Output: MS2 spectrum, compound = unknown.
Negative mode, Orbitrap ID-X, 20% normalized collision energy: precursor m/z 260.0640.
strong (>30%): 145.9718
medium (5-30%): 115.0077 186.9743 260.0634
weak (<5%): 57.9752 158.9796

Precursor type [M-H]-; M(neutral) = 260.0640 + 1.0073 = 261.0713 Da.
At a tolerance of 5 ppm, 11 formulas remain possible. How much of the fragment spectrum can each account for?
C6H17FN3O3PS +0.2 ppm, 100%
C7H17ClFN3O2S -0.5 ppm, 100%
C8H15N5OS2 -2.0 ppm, 100%
C10H16ClN3OS +3.9 ppm, 3%
C9H16N3O2PS +4.6 ppm, 3%
Tie-break: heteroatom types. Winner C8H15N5OS2 (-2.0 ppm, RDBE 4); runner-up C6H17FN3O3PS needs more element kinds.
Major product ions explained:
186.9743 C4H3N4OS2-, loss of diethylamine (C4H11N)
145.9718 C2H2N4S2-, loss of C6H12NO
115.0077 C2H3N4S-, loss of C6H11NOS
Final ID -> CCN(CC)C(=O)CSc1n[nH]c(=S)n1N | C8H15N5OS2
